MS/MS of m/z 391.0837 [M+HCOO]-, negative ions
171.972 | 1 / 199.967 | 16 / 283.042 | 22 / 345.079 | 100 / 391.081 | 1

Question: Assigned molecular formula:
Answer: C15H20Cl2N2O3
Question: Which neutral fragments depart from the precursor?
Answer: CH2O2 (formic acid from the adduct) to 345.079
Question: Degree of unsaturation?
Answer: 6
Question: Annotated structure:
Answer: C1C(OCCO)CCCN1C(=O)NCc1ccc(Cl)c(Cl)c1
Question: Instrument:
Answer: Bruker timsTOF Pro 2
Question: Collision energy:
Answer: 20 eV
Question: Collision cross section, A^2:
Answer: 189.6
